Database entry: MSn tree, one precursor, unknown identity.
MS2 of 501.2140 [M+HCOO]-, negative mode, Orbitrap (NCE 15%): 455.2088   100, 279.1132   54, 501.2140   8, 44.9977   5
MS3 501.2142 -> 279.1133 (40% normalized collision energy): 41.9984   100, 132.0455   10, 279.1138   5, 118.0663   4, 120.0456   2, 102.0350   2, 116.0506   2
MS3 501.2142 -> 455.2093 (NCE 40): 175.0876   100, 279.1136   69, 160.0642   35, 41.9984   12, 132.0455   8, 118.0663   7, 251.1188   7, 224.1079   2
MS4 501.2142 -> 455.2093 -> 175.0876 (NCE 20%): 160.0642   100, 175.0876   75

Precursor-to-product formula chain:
C28H29N4O5- -(C11H14N2O3)-> C17H15N2O2-
C28H29N4O5- -(CH2O2)-> C27H27N4O3- -(C17H16N2O2)-> C10H11N2O-
FORMULA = C27H28N4O3
SMILES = Cc1ccc(CNC(=O)c2cccc(CNC(=O)Nc3ccc4c(c3)CCC(=O)N4C)c2)cc1
